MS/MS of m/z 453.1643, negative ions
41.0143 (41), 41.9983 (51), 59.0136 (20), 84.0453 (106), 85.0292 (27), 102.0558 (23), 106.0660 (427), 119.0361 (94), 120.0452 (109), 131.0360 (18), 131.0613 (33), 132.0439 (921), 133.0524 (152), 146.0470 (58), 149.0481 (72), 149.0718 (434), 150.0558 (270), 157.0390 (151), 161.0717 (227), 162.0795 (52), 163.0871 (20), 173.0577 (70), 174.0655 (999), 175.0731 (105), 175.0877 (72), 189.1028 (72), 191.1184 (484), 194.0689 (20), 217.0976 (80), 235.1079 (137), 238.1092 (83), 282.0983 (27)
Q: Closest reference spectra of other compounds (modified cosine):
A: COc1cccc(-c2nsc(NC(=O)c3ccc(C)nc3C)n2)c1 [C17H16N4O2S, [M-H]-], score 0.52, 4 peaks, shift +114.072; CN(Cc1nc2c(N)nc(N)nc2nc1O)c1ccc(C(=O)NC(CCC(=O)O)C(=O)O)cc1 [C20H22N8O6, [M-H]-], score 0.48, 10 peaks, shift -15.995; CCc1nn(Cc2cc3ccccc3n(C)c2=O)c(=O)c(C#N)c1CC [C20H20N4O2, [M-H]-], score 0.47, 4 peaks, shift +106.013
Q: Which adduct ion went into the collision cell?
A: [M-H]-
Q: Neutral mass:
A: 454.1713
Q: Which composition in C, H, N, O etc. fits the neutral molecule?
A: C20H22N8O5
Q: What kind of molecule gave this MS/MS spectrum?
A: Amino acids, peptides, and analogues
Q: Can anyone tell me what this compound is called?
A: methotrexate
Q: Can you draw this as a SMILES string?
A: C(c1cnc2nc(N)nc(N)c2n1)N(C)c1ccc(C(=O)NC(CCC(=O)O)C(=O)O)cc1
Q: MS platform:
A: Orbitrap ID-X
Q: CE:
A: 60% (normalized)
